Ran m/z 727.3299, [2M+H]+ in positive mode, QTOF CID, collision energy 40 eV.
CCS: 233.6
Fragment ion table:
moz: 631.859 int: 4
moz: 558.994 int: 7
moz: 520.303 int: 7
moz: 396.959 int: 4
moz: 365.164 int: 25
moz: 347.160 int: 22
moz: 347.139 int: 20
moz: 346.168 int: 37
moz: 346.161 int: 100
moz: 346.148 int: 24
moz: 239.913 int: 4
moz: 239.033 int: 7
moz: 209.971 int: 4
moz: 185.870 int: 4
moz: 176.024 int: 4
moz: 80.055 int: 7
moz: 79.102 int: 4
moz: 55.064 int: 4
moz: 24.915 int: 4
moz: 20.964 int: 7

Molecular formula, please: C18H25N3O3S. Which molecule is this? 1-cyclopentyl-N-[4-hydroxy-3-(methylsulfanyl)butan-2-yl]-2-oxo-2,3-dihydro-1H-1,3-benzodiazole-5-carboxamide. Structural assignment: C1(n2c(=O)[nH]c3cc(C(=O)NC(C)C(CO)SC)ccc32)CCCC1.
